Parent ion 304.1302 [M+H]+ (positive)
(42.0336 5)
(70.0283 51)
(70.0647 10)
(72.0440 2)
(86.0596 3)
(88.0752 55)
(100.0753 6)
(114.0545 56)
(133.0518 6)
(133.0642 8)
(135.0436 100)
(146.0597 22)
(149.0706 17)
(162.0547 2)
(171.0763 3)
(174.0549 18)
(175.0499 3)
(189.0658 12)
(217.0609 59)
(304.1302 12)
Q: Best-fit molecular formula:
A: C15H17N3O4
Q: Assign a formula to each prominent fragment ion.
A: 217.0609 C11H9N2O3+; 189.0658 C10H9N2O2+; 174.0549 C10H8NO2+; 149.0706 C8H9N2O+; 114.0545 C5H8NO2+; 88.0752 C4H10NO+; 70.0647 C4H8N+; 70.0283 C3H4NO+
Q: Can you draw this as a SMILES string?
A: COc1ccc(-c2nnc(CC(=O)N3CCOCC3)o2)cc1
Q: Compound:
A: 2-[5-(4-METHOXYPHENYL)-1,3,4-OXADIAZOL-2-YL]-1-(MORPHOLIN-4-YL)ETHAN-1-ONE
Q: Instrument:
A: Orbitrap ID-X
Q: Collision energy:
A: NCE 45
